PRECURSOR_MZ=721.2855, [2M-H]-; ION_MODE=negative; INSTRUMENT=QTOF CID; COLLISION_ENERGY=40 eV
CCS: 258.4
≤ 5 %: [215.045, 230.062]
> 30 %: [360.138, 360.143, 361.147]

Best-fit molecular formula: C18H23N3O3S. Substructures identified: sulfonamide; benzene ring; pyrazole. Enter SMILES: n1cc(S(=O)(=O)NC2CCc3cc(C)ccc32)cn1C1CCOCC1.
